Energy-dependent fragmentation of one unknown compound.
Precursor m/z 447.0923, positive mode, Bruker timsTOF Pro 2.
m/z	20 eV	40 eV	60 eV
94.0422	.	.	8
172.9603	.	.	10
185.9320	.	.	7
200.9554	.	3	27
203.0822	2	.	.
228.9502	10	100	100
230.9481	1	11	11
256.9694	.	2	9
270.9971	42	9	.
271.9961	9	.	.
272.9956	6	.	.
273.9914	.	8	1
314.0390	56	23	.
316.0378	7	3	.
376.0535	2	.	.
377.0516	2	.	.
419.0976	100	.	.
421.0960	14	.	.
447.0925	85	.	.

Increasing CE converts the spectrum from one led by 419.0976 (C20H24BrN2O3+) to one led by 228.9502 (C8H6BrO3+).
Question: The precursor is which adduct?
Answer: [M+H]+
Question: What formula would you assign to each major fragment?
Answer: 419.0976 C20H24BrN2O3+, 314.0390 C13H17BrNO3+, 270.9971 C11H12BrO3+, 228.9502 C8H6BrO3+, 200.9554 C7H6BrO2+, 172.9603 C6H6BrO+
Question: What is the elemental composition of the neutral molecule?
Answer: C21H23BrN2O4
Question: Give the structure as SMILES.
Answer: CCCOc1c(Br)cc(C(=O)N2CCNC(=O)C2c2ccccc2)cc1OC
